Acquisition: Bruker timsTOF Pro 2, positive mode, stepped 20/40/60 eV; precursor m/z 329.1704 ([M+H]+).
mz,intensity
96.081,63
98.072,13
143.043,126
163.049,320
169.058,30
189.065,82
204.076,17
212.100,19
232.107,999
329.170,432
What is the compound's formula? C14H19F3N6. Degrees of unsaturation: 7. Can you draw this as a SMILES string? CCn1ncnc1CN1CCCC(c2ncc(C(F)(F)F)[nH]2)C1.
